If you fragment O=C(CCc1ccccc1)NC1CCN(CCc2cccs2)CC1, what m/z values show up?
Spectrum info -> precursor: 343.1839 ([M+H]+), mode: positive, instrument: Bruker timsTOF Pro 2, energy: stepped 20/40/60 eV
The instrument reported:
strong (>30%): 343.185 111.027
medium (5-30%): 194.100 245.165 105.070 77.039 202.123 70.066
Ion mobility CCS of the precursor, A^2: 179.0
